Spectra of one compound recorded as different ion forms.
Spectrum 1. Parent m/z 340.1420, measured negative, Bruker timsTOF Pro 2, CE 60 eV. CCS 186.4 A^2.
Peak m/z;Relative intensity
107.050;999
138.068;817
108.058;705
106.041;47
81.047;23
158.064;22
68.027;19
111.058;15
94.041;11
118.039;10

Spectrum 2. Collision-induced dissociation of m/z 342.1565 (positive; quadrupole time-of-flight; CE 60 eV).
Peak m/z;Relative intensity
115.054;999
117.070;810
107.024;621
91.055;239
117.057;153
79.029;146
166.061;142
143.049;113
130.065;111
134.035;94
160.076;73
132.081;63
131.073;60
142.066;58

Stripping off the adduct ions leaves 341.1493 from 340.1420 as [M-H]-, 341.1492 from 342.1565 as [M+H]+.
Formula	C17H19N5O3
Fragments	from the [M+H]+ precursor, 117.070 C9H9+; 117.057 C8H7N+; 115.054 C9H7+; 107.024 C5H3N2O+; 91.055 C7H7+
Smiles	c1cc2c(c(C(N)=O)c1)CCN(C(=O)Nc1cc(COC)ncn1)C2
